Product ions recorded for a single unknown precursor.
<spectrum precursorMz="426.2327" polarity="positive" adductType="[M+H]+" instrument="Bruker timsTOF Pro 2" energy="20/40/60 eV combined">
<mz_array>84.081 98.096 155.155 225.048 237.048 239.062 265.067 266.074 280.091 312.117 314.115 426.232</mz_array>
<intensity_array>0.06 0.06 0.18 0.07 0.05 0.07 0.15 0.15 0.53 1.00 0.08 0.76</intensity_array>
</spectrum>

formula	C23H31N5OS
smiles	CCN1CCN(C(C)CNc2nc(COC)nc3scc(-c4ccccc4)c23)CC1
name	N-[2-(4-ethylpiperazin-1-yl)propyl]-2-(methoxymethyl)-5-phenylthieno[2,3-d]pyrimidin-4-amine
